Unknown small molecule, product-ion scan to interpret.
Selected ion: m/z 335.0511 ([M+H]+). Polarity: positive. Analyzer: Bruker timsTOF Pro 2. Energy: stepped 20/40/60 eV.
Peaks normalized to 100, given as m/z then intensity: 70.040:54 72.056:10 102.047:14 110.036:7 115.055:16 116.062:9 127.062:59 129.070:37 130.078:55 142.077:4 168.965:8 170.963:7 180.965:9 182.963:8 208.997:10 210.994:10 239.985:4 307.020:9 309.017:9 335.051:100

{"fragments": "307.020 C12H12BrN4O+, 208.997 C10H10Br+, 180.965 C8H6Br+, 168.965 C7H6Br+, 130.078 C10H10+, 129.070 C10H9+, 127.062 C4H7N4O+, 70.040 C2H4N3+", "neutral_losses": "C2H4 (ethylene) to 307.020", "formula": "C14H15BrN4O", "rdbe": "9", "smiles": "O=C(Cn1cncn1)NC1(c2cccc(Br)c2)CCC1", "name": "N-[1-(3-bromophenyl)cyclobutyl]-2-(1H-1,2,4-triazol-1-yl)acetamide"}
